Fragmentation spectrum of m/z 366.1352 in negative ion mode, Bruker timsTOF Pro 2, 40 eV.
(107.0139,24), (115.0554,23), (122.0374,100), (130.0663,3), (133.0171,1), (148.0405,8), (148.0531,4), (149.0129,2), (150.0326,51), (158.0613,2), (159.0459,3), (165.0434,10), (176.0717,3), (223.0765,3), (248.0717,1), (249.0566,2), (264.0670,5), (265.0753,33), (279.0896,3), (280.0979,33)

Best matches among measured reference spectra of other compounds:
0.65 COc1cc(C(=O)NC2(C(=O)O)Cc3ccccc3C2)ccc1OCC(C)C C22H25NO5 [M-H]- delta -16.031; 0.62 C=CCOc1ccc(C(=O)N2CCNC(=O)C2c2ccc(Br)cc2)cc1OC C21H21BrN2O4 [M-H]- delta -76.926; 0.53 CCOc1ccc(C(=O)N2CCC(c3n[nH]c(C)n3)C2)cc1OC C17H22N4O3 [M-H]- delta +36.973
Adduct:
[M-H]-
Proposed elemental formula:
C21H21NO5
Candidate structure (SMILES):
C=CCOc1ccc(C(=O)NC2(C(=O)O)Cc3ccccc3C2)cc1OC
